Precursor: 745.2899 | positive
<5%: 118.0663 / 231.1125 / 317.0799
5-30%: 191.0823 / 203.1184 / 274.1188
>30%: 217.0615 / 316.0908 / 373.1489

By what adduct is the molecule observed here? [2M+H]+. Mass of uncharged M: 372.1409. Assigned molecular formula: C16H19F3N4O3. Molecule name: N-cyclopropyl-4-methyl-3-[(2-oxo-2-{[(2,2,2-trifluoroethyl)carbamoyl]amino}ethyl)amino]benzamide. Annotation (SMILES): Cc1ccc(C(=O)NC2CC2)cc1NCC(=O)NC(=O)NCC(F)(F)F. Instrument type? Bruker timsTOF Pro 2. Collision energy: 20/40/60 eV combined. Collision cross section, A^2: 245.3.
